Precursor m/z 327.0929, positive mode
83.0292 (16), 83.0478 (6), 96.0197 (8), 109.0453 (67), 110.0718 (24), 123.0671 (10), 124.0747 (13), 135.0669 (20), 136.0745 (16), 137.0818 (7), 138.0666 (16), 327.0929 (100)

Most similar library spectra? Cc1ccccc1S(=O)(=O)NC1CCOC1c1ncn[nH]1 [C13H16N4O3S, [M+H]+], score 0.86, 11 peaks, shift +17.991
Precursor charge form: [M+H]+
Assigned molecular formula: C13H15FN4O3S
Which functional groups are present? sulfonamide; benzene ring; aryl fluoride
2D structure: Cc1ccc(F)cc1S(=O)(=O)NC1CCOC1c1ncn[nH]1
Instrument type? Bruker timsTOF Pro 2
Which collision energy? stepped 20/40/60 eV
Collision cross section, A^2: 168.1
